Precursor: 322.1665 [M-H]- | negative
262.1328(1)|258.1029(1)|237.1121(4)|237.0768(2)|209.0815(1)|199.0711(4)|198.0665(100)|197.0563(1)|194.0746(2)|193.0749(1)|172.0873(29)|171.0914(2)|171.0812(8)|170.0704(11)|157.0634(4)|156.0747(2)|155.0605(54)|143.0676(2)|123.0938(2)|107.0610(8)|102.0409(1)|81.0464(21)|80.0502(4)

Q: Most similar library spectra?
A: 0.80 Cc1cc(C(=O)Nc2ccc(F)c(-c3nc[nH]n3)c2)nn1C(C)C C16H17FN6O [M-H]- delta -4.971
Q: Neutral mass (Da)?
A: 323.1746
Q: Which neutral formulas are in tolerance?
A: C18H29NS2 (-1.1 ppm), C18H21N5O (-2.6 ppm), C10H23ClFN9 (-3.5 ppm), C14H29NO5S (-8.9 ppm), C13H21N7O3 (+9.9 ppm); 22 CHNOPSFCl formulas within 10 ppm
Q: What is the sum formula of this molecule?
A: C18H21N5O
Q: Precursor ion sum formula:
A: C18H20N5O-
Q: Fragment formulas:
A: 198.0665 C11H8N3O-; 172.0873 C10H10N3-; 170.0704 C10H8N3-; 155.0605 C10H7N2-; 107.0610 C6H7N2-; 81.0464 C4H5N2-
Q: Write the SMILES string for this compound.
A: Cc1ccc(-c2ncc[nH]2)cc1NC(=O)c1cc(C)n(C(C)C)n1
Q: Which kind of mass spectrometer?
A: Bruker timsTOF Pro 2
Q: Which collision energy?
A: 60 eV
Q: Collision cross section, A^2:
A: 179.4
